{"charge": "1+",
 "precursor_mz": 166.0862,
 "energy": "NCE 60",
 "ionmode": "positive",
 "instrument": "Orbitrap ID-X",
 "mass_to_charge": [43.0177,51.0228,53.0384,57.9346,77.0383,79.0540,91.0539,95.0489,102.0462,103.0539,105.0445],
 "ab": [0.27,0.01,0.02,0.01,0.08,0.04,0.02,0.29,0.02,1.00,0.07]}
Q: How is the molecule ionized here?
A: [M+H]+
Q: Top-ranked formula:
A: C9H11NO2
Q: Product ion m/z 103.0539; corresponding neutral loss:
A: CH5NO2
Q: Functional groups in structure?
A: carboxylic acid, primary amine, benzene ring
Q: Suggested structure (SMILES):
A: CC(N)(C(=O)O)c1ccccc1
